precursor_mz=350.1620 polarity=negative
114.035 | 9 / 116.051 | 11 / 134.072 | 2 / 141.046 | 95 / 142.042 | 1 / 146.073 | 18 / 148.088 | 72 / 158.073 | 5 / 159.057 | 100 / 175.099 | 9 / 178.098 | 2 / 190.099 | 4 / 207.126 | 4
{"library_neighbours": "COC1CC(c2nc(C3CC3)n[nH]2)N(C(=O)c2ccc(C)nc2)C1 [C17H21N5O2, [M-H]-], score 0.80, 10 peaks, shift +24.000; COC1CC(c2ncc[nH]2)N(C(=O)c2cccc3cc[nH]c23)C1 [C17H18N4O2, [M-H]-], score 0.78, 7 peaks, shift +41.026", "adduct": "[M-H]-", "formula": "C19H21N5O2", "smiles": "COC1CC(c2nc(C3CC3)n[nH]2)N(C(=O)c2cccc3cc[nH]c23)C1", "name": "7-[(2S,4R)-2-(3-cyclopropyl-1H-1,2,4-triazol-5-yl)-4-methoxypyrrolidine-1-carbonyl]-1H-indole", "instrument": "Bruker timsTOF Pro 2", "collision_energy": "40 eV", "ccs": "186.9"}
